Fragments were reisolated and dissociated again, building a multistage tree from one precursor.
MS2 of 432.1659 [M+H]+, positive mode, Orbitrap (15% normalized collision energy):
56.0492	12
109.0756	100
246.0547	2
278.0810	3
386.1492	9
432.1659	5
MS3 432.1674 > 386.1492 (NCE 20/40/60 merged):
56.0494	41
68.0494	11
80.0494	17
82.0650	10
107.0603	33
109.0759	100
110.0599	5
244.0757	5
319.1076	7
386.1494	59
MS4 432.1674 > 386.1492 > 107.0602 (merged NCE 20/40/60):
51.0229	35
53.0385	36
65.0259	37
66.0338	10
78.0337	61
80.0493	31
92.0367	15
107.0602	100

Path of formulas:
C23H22N5O4+ -(H2N2O)-> C23H20N3O3+ -(C17H13NO3)-> C6H7N2+
What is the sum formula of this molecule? C23H21N5O4
Resolved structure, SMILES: n1nc(CO)c2n1CCN(C(=O)Nc1cccc(C#Cc3cccc(C(=O)OC)c3)c1)C2
